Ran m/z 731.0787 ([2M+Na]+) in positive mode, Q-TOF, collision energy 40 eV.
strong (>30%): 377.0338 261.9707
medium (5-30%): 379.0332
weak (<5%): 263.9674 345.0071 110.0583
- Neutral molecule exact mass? 354.0441
- Suggest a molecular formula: C15H15ClN2O4S
- Formula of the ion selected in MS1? C30H30Cl2N4NaO8S2+
- Structure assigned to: 2-{[2-(2-chlorophenyl)-1,3-thiazol-4-yl]formamido}-3-methoxy-2-methylpropanoic acid
- Structure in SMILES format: COCC(C)(NC(=O)c1csc(-c2ccccc2Cl)n1)C(=O)O
